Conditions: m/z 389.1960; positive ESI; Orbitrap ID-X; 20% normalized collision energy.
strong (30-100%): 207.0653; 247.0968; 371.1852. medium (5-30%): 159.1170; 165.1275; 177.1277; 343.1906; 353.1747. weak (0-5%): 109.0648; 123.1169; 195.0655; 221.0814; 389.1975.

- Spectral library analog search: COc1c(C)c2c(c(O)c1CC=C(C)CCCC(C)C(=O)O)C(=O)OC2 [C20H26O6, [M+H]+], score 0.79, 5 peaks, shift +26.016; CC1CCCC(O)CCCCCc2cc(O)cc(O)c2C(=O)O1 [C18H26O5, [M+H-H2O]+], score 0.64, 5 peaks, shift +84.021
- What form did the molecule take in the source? [M+H]+
- Monoisotopic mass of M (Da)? 388.1886
- Candidate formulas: C22H28O6 (+0.3 ppm), C15H25F5N4O2 (-2.7 ppm), C16H29N4O5P (+3.0 ppm), C23H29FO2S (+3.8 ppm); 44 CHNOPSFCl formulas within 5 ppm
- So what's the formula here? C22H28O6
- Output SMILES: C(CC=C(C)CCC(=O)O)C(C)=CCc1c(O)c2c(c(C)c1OC)COC2=O
- Identify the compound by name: Mycophenolic acid IV
